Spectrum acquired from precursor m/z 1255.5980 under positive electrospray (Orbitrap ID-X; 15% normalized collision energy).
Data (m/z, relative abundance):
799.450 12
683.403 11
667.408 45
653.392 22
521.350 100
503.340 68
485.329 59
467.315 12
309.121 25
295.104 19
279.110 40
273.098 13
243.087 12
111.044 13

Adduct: [M+H]+
Formula: C58H94O29
Class: Prenol lipids
Smiles: CC1OC(OC2C(OC(=O)C34CCC(C)(C)CC3C3=CCC5C6(C)CC(O)C(OC7OC(COC8OC(CO)C(O)C(O)C8O)C(O)C(O)C7O)C(CO)(CO)C6CCC5(C)C3(C)CC4O)OCC(O)C2O)C(O)C(O)C1OC1OCC(O)C(O)C1O
Name: Deapi-platycodin D3
